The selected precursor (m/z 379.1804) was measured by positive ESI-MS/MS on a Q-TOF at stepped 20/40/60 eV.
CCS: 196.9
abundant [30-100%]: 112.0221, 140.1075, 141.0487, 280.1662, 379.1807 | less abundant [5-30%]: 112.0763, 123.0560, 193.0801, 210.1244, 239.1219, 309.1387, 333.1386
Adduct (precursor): [M+H]+
Which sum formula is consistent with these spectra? C18H26N4O3S
Structural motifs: tertiary amine, piperidine, thiazole
Deduced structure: c1(C)csc(CN2CCC(OCC)(c3nc(C4CCCO4)no3)CC2)n1
